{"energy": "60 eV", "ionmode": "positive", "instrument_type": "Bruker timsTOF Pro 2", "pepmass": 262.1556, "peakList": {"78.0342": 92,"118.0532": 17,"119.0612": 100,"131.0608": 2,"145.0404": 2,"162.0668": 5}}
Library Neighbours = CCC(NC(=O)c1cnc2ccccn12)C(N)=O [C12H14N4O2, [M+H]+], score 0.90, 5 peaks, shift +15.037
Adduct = [M+H]+
Neutral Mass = 261.1477
Formula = C14H19N3O2
Fragments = 162.0668 C8H8N3O+; 119.0612 C7H7N2+; 118.0532 C7H6N2+
Smiles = CC(C)CC(CO)NC(=O)c1cnc2ccccn12
Name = N-(1-hydroxy-4-methylpentan-2-yl)imidazo[1,2-a]pyridine-3-carboxamide
